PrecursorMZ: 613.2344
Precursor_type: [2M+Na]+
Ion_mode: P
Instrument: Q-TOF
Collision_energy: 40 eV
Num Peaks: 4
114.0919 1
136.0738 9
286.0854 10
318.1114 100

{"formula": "C15H18FNO4", "smiles": "COCC1(C(=O)O)CCCN1C(=O)c1cc(F)ccc1C", "name": "1-(5-fluoro-2-methylbenzoyl)-2-(methoxymethyl)pyrrolidine-2-carboxylic acid"}
